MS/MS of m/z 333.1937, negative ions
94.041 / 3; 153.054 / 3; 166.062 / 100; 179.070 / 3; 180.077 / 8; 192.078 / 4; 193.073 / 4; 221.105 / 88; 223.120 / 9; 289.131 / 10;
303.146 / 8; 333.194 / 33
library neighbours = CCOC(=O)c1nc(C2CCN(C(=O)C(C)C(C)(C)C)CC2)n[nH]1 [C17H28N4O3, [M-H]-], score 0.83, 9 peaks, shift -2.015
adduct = [M-H]-
formula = C17H26N4O3
fragments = 303.146 C15H19N4O3-, 289.131 C14H17N4O3-, 223.120 C10H15N4O2-, 221.105 C10H13N4O2-, 193.073 C8H9N4O2-, 192.078 C9H10N3O2-, 180.077 C8H10N3O2-, 166.062 C7H8N3O2-
rdbe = 7
smiles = C=CC(C)(CC)C(=O)N1CCC(c2nc(C(=O)OCC)n[nH]2)CC1
instrument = Bruker timsTOF Pro 2
collision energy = 40 eV
ccs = 192.5
